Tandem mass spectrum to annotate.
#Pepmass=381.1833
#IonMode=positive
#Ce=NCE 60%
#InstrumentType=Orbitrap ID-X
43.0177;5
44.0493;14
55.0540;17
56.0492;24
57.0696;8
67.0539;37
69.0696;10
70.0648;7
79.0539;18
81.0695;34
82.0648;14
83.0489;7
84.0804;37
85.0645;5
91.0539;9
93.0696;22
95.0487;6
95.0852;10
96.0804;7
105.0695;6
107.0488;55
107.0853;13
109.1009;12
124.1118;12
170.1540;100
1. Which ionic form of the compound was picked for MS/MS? [M+H]+
2. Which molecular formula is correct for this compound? C19H28N2O4S
3. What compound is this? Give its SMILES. CS(=O)(=O)c1ccc(CNC(=O)N2CCC(C3CCOCC3)CC2)cc1
